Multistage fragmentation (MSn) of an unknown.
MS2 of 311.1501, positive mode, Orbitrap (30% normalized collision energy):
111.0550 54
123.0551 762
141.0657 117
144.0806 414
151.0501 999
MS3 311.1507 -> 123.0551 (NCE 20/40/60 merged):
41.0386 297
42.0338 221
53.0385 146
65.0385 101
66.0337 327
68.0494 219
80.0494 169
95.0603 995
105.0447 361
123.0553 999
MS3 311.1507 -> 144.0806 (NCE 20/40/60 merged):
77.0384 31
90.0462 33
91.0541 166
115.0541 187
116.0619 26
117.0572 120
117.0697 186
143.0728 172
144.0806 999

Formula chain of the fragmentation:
C17H19N4O2+ -(C11H12N2O)-> C6H7N2O+
C17H19N4O2+ -(C7H9N3O2)-> C10H10N+
adduct	[M+H]+
formula	C17H18N4O2
smiles	Cc1ccc(=O)n(CC(=O)NCCc2c[nH]c3ccccc23)n1
